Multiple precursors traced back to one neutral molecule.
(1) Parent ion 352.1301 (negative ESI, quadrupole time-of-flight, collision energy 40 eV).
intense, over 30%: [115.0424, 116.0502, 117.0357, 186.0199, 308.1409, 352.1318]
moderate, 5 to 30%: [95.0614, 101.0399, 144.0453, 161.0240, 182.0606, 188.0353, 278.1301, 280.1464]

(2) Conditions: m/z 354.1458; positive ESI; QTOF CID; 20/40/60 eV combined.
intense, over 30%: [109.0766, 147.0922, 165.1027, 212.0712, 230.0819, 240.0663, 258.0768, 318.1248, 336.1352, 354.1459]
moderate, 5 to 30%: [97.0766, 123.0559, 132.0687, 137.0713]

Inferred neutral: 353.1374 from 352.1301 as [M-H]-; 353.1385 from 354.1458 as [M+H]+
formula	C19H19N3O4
fragments	from the [M+H]+ precursor, 336.1352 C19H18N3O3+, 258.0768 C14H12NO4+, 240.0663 C14H10NO3+, 212.0712 C13H10NO2+, 109.0766 C6H9N2+
smiles	Cc1nn(C)cc1C1OCCC1NC(=O)c1coc(=O)c2ccccc12
